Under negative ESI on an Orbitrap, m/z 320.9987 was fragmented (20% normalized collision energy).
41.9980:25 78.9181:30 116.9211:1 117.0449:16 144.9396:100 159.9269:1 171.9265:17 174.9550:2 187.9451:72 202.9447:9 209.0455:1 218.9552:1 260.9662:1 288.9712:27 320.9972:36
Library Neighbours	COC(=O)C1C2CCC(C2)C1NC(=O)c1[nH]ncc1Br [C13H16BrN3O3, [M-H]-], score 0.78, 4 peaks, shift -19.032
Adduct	[M-H]-
Formula	C12H11BrN4O2
Groups	amide; methoxy; benzene ring; pyrazole; aryl bromide
Smiles	COc1ccccc1C=NNC(=O)c1[nH]ncc1Br
Name	4-bromo-N'-(2-methoxybenzylidene)-1H-pyrazole-5-carbohydrazide
